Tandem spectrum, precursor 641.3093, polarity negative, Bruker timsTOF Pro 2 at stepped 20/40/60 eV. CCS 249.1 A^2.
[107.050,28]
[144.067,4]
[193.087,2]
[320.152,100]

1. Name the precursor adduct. [2M-H]-
2. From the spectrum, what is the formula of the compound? C17H23NO5
3. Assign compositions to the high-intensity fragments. 320.152 C17H22NO5-, 144.067 C6H10NO3-, 107.050 C7H7O-
4. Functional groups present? carboxylic acid; amide; benzene ring; morpholine
5. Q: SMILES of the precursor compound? Cc1ccccc1OCCCC(=O)N1CCOC(CC(=O)O)C1
